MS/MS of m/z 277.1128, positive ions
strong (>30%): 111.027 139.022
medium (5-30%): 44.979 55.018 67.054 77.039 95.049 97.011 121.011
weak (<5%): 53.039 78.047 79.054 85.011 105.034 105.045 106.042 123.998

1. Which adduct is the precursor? [M+H]+
2. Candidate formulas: C10H17FN4O2S (-0.4 ppm), C9H19ClF2N2O3 (+1.1 ppm), C11H21N2O2PS (-2.2 ppm), C13H22ClO2P (+3.4 ppm), C13H16N4OS (+3.8 ppm); 13 CHNOPSFCl formulas within 5 ppm
3. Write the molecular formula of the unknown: C13H16N4OS
4. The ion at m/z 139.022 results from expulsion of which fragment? C6H10N4
5. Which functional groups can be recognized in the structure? amide; thiophene
6. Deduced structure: CCc1ccsc1C(=O)Nc1nnc(C)n1C1CC1
7. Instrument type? Orbitrap ID-X
8. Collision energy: 60% (normalized)
